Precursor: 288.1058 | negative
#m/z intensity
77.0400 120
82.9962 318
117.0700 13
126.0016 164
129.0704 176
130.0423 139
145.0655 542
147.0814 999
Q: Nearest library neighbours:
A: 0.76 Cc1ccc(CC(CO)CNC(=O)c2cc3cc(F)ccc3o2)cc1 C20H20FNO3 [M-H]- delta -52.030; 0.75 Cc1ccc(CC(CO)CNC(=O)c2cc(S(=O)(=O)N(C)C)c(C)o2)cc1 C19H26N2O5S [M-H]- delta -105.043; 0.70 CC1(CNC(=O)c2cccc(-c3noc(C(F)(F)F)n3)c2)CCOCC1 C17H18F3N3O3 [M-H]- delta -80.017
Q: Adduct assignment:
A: [M-H]-
Q: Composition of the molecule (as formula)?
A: C16H19NO2S
Q: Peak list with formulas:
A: 147.0814 C10H11O-; 145.0655 C10H9O-; 129.0704 C10H9-; 126.0016 C5H4NOS-; 82.9962 C4H3S-; 77.0400 C6H5-
Q: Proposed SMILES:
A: CC(CO)(CNC(=O)c1ccsc1)Cc1ccccc1
Q: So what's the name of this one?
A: N-(2-benzyl-3-hydroxy-2-methylpropyl)thiophene-3-carboxamide
Q: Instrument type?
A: Bruker timsTOF Pro 2
Q: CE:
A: 40 eV
Q: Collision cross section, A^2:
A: 170.2
